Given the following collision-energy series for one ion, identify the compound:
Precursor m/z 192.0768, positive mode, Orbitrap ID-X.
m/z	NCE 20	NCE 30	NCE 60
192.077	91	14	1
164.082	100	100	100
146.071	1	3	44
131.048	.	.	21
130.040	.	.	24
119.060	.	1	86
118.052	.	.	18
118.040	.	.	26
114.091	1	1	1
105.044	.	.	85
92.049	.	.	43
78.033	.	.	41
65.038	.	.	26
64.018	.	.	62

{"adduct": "[M+H]+", "fragments": "164.082 C8H10N3O+; 146.071 C8H8N3+; 131.048 C7H5N3+; 130.040 C7H4N3+; 118.040 C6H4N3+", "formula": "C9H9N3O2", "smiles": "n1c(C(=O)O)ccc2c(C)nn(C)c12"}
